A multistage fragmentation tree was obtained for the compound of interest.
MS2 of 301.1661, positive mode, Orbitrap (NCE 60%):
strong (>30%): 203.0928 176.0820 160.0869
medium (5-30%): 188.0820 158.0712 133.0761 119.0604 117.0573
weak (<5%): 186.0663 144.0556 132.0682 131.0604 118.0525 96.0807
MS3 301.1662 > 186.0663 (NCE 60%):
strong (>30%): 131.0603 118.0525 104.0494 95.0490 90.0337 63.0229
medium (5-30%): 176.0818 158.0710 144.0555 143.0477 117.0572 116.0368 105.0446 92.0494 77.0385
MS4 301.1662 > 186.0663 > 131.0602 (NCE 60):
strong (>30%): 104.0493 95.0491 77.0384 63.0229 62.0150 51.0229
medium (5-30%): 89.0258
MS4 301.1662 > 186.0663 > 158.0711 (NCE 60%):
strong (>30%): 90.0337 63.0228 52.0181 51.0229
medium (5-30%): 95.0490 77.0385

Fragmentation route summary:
C16H21N4O2+ -(C6H13NO)-> C10H8N3O+ -(C2HNO)-> C8H7N2+
C16H21N4O2+ -(C6H13NO)-> C10H8N3O+ -(CO)-> C9H8N3+
What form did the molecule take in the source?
[M+H]+
Chemical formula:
C16H20N4O2
Any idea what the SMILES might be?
Cn1cc(-c2cncc(C(=O)NC3CCC(O)CC3)c2)cn1
